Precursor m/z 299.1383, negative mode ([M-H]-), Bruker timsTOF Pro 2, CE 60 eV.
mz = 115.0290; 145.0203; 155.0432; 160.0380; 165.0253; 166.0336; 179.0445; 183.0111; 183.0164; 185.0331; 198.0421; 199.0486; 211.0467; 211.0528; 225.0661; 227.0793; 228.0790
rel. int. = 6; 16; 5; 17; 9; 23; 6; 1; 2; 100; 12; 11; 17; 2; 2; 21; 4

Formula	C15H19F3N2O
Fragments	227.0793 C11H10F3N2-, 198.0421 C9H5F3N2-, 185.0331 C8H4F3N2-, 166.0336 C8H4F2N2-, 160.0380 C7H5F3N-
Smiles	CC(C)C(=O)Nc1cc(C(F)(F)F)ccc1N1CCCC1
